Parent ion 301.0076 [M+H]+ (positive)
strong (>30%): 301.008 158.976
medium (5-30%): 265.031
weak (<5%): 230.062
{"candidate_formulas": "C11H10Cl2N4S (0.0 ppm), C13H7ClF2O4 (+0.8 ppm), C10H4N8S2 (+1.0 ppm); 35 CHNOPSFCl formulas within 5 ppm", "formula": "C11H10Cl2N4S", "fragments": "265.031 C11H10ClN4S+; 230.062 C11H10N4S+; 158.976 C7H5Cl2+", "neutral_losses": "ClH (hydrogen chloride) to 265.031", "rdbe": "8", "smiles": "Nc1cc(N)nc(SCc2ccc(Cl)c(Cl)c2)n1", "name": "2-[(3,4-dichlorobenzyl)sulfanyl]-4,6-pyrimidinediamine", "instrument": "Orbitrap ID-X", "collision_energy": "NCE 20"}
